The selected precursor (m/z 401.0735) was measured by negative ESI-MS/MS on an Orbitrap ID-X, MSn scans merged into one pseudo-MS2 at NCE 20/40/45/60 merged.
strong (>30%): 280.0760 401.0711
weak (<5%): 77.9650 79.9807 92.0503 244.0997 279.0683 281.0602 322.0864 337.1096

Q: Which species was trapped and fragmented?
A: [M-H]-
Q: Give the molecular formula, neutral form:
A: C20H19ClN2O3S
Q: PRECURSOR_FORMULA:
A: C20H18ClN2O3S-
Q: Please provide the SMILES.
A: CCC(=O)c1cc(-c2ccc(Cl)cc2)n(-c2ccc(S(N)(=O)=O)cc2)c1C
